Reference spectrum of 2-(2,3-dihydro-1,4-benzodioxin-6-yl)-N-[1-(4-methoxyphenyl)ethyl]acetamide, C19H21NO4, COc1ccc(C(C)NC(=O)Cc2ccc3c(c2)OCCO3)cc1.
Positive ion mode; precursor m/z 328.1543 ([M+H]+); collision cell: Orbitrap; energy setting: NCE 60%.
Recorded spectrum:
79.054 10 C6H7+
95.049 2 C6H7O+
103.054 8 C8H7+
105.069 43 C8H9+
120.057 7 C8H8O+
135.080 100 C9H11O+
149.059 12 C9H9O2+
